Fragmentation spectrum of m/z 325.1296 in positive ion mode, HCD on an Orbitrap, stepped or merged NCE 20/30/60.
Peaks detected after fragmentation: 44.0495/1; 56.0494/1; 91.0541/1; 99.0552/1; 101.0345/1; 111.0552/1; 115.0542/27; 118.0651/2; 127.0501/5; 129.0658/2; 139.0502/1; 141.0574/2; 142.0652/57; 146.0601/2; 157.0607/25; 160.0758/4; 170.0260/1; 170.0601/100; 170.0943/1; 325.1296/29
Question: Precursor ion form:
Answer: [M+H]+
Question: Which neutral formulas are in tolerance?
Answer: C17H16N4O3 (+0.3 ppm), C9H20N6O5S (+2.3 ppm), C14H17FN4O4 (-3.3 ppm); 25 CHNOPSFCl formulas within 5 ppm
Question: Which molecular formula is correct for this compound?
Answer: C17H16N4O3
Question: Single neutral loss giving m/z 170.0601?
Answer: C6H9N3O2
Question: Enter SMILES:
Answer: O=C(c1ccc(-n2cccc2)cc1)N1CC(N2C(=O)CNC2=O)C1
